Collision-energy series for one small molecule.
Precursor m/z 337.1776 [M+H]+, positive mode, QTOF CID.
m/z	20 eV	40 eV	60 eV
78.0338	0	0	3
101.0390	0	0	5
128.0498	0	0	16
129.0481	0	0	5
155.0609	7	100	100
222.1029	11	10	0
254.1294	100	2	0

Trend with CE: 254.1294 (C15H16N3O+) dominant early, 155.0609 (C10H7N2+) dominant late.
Fragment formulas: 254.1294 C15H16N3O+; 222.1029 C14H12N3+; 155.0609 C10H7N2+; 128.0498 C9H6N+
Formula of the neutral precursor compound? C18H20N6O
SMILES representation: COC1CC(c2nncn2C)N(Cc2cn3ccccc3c2C#N)C1
